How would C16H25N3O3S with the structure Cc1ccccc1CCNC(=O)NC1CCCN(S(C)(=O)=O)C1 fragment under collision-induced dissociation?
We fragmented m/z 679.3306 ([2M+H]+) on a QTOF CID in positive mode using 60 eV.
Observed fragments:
+++ (> 30 %) | 162.0591 [C6H12NO2S+] 179.0857
++ (5–30 %) | 119.0860 [C9H11+]
+ (≤ 5 %) | 84.0811 [C5H10N+] 108.0118 [C2H6NO2S+] 136.1124 [C9H14N+]
Collision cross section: 249.2
